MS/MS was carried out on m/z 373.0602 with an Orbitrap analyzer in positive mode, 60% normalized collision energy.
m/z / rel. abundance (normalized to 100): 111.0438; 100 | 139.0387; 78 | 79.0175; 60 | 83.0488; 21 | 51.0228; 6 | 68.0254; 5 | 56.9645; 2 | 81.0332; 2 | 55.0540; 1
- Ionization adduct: [M+H]+
- Composition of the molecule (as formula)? C16H12N4O5S
- Give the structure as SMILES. COC(=O)c1ccc(CSc2n[nH]c(=O)c3cc(-c4ccco4)nn23)o1
- Compound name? METHYL 5-({[2-(FURAN-2-YL)-4-OXO-4H,5H-PYRAZOLO[1,5-D][1,2,4]TRIAZIN-7-YL]SULFANYL}METHYL)FURAN-2-CARBOXYLATE
